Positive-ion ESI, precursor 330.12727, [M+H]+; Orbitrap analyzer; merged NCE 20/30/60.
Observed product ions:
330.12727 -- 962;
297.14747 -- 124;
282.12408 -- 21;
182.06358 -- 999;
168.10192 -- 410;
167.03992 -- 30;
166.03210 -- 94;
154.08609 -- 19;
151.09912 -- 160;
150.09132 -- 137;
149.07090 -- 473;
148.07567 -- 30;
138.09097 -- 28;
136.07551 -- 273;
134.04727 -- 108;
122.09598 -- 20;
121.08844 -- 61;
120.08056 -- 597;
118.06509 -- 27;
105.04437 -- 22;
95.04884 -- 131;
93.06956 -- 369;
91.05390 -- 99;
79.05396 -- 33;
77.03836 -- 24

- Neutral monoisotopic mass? 329.1198
- Parent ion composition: C17H20N3O2S+
- Which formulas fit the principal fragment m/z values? 182.06358 C9H12NOS+, 149.07090 C8H9N2O+, 120.08056 C8H10N+
- Neutral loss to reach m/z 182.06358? C8H8N2O
- Which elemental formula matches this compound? C17H19N3O2S
- Rings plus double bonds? 10
- What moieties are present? methoxy, thioether, benzene ring, pyridine, imidazole
- Candidate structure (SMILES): COc1ccc2nc(SCc3ncc(C)c(OC)c3C)[nH]c2c1
- Title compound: Ufiprazole
